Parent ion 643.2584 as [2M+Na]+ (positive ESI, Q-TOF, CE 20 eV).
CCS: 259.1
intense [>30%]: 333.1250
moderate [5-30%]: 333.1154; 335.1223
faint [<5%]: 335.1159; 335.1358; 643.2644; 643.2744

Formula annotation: C15H22N2O3S.
